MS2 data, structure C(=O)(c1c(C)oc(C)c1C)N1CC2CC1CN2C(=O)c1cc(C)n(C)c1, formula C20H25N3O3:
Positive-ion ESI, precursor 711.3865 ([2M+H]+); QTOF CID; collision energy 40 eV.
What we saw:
- LARGE (over 30%): 356.197
- MEDIUM (5 to 30%): 122.059
